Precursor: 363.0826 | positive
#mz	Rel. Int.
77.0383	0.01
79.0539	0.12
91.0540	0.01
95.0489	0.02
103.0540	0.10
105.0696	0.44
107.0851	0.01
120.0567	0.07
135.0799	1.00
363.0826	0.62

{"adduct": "[M+H]+", "candidate_formulas": "C15H20FO5PS (0.0 ppm), C12H11ClN10O2 (-0.5 ppm), C17H18N2O3S2 (-1.5 ppm), C12H18F3O7P (+3.0 ppm); 66 CHNOPSFCl formulas within 5 ppm", "formula": "C17H18N2O3S2", "smiles": "COc1ccc(CCNc2nc3c(S(C)(=O)=O)cccc3s2)cc1", "name": "4-methanesulfonyl-N-[2-(4-methoxyphenyl)ethyl]-1,3-benzothiazol-2-amine", "instrument": "Orbitrap ID-X", "collision_energy": "merged NCE 20/30/60"}
